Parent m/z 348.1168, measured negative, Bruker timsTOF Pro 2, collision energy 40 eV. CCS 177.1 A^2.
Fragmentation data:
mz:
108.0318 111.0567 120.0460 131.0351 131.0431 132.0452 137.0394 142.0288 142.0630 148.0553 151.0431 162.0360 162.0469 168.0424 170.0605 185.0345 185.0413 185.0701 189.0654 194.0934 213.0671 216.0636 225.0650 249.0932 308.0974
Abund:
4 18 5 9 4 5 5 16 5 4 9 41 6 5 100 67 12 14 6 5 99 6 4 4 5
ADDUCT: [M-H]-
FORMULA: C17H17F2N3O3
SMILES: NC(=O)C1CC(F)CN1C(=O)CCc1ncc(-c2ccccc2F)o1
